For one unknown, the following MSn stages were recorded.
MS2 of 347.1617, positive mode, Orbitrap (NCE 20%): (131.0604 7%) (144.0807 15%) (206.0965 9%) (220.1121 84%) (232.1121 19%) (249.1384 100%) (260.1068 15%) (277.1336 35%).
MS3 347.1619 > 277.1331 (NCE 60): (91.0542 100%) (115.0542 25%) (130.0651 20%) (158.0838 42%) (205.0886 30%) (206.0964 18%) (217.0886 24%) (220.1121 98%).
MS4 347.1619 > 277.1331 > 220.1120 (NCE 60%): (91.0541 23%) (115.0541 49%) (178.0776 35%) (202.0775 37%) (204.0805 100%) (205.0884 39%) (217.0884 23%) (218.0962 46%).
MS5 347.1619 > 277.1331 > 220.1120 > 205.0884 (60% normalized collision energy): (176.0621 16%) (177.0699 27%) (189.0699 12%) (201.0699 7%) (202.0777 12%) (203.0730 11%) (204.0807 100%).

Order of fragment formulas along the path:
C19H19N6O+ -(CH2N4)-> C18H17N2O+ -(C2H3NO)-> C16H14N+ -(CH3)-> C15H11N+
1. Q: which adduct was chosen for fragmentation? [M+H]+
2. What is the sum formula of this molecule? C19H18N6O
3. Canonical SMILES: O=C(NCCc1c[nH]c2ccccc12)C(c1ccccc1)n1cnnn1
4. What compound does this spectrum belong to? EiM08-18158
